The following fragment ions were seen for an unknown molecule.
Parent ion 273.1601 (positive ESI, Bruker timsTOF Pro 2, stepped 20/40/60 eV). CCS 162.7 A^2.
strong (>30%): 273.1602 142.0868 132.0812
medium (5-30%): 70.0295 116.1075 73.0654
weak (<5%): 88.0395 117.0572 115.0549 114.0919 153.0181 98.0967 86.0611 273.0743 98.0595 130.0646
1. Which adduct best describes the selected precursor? [M+H-NH3]+
2. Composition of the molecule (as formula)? C16H23N3O2
3. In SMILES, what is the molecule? CC1(C)CN(C(=O)NC2Cc3ccccc3C2N)CCO1
